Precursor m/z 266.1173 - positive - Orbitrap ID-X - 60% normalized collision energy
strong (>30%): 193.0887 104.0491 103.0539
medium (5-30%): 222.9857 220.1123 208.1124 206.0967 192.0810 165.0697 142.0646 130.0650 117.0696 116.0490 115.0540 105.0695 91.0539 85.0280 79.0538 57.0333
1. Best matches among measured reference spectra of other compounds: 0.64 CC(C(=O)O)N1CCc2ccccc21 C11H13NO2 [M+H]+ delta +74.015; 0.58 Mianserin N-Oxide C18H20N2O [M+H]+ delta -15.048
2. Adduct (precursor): [M+H]+
3. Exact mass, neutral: 265.1103
4. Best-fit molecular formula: C17H15NO2
5. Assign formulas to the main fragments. 220.1123 C16H14N+; 193.0887 C14H11N+; 104.0491 C7H6N+
6. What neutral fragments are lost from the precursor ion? CH2O2 (formic acid (or H2O + CO)) to 220.1123
7. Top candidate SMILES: O=C1CC(N=C(c2ccccc2)c2ccccc2)CO1
